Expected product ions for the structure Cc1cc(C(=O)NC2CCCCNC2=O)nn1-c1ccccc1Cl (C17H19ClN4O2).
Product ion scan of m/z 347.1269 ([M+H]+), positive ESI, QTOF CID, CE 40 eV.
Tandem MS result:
M/Z = 219.0325,84.0817,218.0484,156.0688,155.0608
Height = 100,13,11,6,4
label = C11H8ClN2O+,C5H10N+,C11H9ClN3+,C10H8N2+,C10H7N2+
Collision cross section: 255.0
